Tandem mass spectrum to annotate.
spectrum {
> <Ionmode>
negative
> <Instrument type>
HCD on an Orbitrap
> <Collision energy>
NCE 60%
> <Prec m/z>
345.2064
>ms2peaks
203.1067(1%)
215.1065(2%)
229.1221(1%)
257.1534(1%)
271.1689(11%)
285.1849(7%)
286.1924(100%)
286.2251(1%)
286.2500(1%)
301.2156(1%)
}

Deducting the [M-H]- adduct from the precursor gives 345.2064 + 1.0073 = 346.2137 Da.
How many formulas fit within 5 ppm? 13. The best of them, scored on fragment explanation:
C16H31ClN4O2 +0.4 ppm, 94%
C15H31N4O3P +0.9 ppm, 95%
C11H28F2N6O4 -1.0 ppm, 98%
C21H30O4 -2.1 ppm, 98%
Result: C21H30O4 (-2.1 ppm, RDBE 7). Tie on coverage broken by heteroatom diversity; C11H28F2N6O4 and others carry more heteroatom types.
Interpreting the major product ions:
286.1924 C19H26O2-, loss of C2H3O2
285.1849 C19H25O2-, loss of C2H4O2
271.1689 C18H23O2-, loss of C3H6O2
The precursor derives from 12-O-Methylcarnosic acid (C21H30O4), SMILES COc1c(C(C)C)cc2c(c1O)C1(C(=O)O)CCCC(C)(C)C1CC2.
Which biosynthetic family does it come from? Terpenoids / Diterpenoids / Abietane diterpenoids
